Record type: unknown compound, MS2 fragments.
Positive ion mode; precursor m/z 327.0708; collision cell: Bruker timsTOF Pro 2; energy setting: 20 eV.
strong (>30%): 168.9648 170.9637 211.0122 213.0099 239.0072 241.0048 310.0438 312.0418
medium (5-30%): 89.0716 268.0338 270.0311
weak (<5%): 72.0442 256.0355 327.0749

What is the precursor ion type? [M+H]+. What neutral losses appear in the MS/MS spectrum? H3N (ammonia) to 310.0438. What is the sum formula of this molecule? C14H19BrN2O2. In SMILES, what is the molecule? c1(Br)ccccc1CC(CC)C(=O)NCCC(N)=O.
